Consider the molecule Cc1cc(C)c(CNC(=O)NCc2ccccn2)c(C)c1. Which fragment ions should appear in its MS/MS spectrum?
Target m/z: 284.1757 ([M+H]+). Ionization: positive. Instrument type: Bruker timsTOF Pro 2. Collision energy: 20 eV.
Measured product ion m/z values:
picco 92.0501: 12 <C6H6N+>
picco 109.0766: 79 <C6H9N2+>
picco 133.1016: 100 <C10H13+>
picco 135.0558: 43 <C7H7N2O+>
CCS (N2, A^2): 171.5
